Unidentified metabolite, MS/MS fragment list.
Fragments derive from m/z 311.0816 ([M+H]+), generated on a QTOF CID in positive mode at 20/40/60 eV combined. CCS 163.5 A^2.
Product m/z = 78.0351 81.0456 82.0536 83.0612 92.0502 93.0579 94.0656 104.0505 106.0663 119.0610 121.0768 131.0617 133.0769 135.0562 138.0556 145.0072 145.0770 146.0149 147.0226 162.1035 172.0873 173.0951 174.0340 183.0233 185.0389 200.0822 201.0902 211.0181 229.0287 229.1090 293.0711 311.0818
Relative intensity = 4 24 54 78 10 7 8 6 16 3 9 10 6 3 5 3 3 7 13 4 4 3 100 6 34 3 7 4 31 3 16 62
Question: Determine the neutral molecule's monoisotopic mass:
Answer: 310.0736
Question: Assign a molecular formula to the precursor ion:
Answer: C12H15N4O4S+
Question: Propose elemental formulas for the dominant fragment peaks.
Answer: 174.0340 C5H8N3O2S+, 83.0612 C4H7N2+, 82.0536 C4H6N2+
Question: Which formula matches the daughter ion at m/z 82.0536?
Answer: C4H6N2+
Question: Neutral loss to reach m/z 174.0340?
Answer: C7H7NO2
Question: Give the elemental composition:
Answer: C12H14N4O4S
Question: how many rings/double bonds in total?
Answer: 8
Question: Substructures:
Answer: carboxylic acid, sulfonamide, pyridine, imidazole
Question: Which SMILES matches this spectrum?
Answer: Cn1cnc(S(=O)(=O)NCCc2cccc(C(=O)O)n2)c1
